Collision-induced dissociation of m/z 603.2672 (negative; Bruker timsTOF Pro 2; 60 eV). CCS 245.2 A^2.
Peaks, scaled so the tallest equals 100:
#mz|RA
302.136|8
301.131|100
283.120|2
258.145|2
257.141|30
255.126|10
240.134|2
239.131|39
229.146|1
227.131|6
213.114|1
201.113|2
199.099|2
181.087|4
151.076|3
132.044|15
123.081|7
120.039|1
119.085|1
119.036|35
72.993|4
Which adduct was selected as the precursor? [2M-H]-. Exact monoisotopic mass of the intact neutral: 302.1379. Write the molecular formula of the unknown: C15H18N4O3. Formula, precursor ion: C30H35N8O6-. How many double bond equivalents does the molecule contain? 9. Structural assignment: N#Cc1cncnc1N1CCC(C2CCC(C(=O)O)O2)CC1.
